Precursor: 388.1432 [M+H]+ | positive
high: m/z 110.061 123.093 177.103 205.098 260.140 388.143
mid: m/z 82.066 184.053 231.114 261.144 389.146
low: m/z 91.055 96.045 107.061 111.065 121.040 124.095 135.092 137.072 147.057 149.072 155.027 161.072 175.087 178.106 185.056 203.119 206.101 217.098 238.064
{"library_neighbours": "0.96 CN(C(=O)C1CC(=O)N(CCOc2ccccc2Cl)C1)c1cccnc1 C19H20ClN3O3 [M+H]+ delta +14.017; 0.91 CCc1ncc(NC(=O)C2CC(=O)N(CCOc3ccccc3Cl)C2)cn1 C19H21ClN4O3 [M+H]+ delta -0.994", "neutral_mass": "387.1350", "candidate_formulas": "C20H22ClN3O3 (+2.5 ppm), C11H23F5N3O4P (+3.3 ppm), C17H26Cl2F3NO (+4.1 ppm), C11H26N5O6PS (+4.6 ppm), C21H17N5O3 (+7.2 ppm); 110 CHNOPSFCl formulas within 10 ppm", "formula": "C20H22ClN3O3", "precursor_ion": "C20H23ClN3O3+", "smiles": "CCN(C(=O)C1CC(=O)N(CCOc2ccccc2Cl)C1)c1cccnc1", "instrument": "Bruker timsTOF Pro 2", "collision_energy": "20/40/60 eV combined", "ccs": "184.5"}
